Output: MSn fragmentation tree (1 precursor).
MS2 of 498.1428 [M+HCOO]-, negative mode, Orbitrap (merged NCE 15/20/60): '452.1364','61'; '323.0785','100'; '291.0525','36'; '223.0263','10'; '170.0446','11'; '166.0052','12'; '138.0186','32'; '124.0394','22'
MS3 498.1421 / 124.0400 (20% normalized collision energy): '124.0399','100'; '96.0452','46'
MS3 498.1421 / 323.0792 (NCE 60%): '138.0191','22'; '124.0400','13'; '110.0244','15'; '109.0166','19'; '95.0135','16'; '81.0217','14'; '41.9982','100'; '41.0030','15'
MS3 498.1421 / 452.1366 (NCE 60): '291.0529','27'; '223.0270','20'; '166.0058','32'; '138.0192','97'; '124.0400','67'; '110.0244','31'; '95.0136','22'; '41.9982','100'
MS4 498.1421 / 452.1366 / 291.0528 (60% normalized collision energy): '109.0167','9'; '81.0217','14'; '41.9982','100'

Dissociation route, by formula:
C25H25ClN3O6-, minus C19H19ClN2O4 gives C6H6NO2-
C25H25ClN3O6-, minus C10H9NO2 gives C15H16ClN2O4-
C25H25ClN3O6-, minus CH2O2 gives C24H23ClN3O4-, minus C10H11NO gives C14H12ClN2O3-
formula: C24H24ClN3O4
smiles: C(=O)(NC(Cc1c[nH]c2ccccc12)C(=O)OC)C1CC(=O)N(Cc2ccc(Cl)cc2)C1
